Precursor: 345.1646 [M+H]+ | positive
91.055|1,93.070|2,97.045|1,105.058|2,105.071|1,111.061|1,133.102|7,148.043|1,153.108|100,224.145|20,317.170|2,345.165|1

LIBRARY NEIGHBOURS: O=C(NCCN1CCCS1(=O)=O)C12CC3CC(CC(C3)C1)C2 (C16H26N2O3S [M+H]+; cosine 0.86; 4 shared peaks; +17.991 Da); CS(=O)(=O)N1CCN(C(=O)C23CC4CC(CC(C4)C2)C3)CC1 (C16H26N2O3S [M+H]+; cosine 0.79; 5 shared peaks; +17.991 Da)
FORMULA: C16H25FN2O3S
FRAGMENTS: 224.145 C13H19FNO+, 153.108 C10H14F+, 133.102 C10H13+
SMILES: O=C(NCCN1CCCS1(=O)=O)C12CC3CC(CC(F)(C3)C1)C2
INSTRUMENT: Bruker timsTOF Pro 2
COLLISION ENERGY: 40 eV
CCS: 177.7
